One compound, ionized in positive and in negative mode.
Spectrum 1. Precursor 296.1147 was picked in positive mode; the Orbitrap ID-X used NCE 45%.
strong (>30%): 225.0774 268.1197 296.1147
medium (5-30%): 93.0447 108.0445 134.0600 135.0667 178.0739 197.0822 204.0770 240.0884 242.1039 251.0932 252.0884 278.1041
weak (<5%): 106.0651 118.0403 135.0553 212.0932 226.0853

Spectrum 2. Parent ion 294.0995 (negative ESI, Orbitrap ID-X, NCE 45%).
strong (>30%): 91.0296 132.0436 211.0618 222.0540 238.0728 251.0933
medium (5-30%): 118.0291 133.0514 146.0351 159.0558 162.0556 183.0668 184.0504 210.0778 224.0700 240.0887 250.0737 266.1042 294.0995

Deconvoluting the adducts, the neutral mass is 295.1074 from 296.1147 as [M+H]+, 295.1068 from 294.0995 as [M-H]-.
Question: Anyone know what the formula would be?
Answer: C15H13N5O2
Question: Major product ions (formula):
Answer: from the [M-H]- precursor, 251.0933 C14H11N4O-, 238.0728 C12H8N5O-, 222.0540 C12H6N4O-, 132.0436 C6H4N4-, 91.0296 C5H3N2-
Question: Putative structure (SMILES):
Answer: CC1Oc2ccc(Nc3ncnc4[nH]ccc34)cc2NC1=O
